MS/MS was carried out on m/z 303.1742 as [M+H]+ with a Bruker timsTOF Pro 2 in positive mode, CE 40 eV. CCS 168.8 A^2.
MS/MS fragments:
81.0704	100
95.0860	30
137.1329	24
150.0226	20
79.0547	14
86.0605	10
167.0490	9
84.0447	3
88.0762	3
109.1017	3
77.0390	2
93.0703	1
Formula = C14H26N2O3S
Smiles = CC1(C)C2CCC1(C)C(NS(=O)(=O)N1CCOCC1)C2
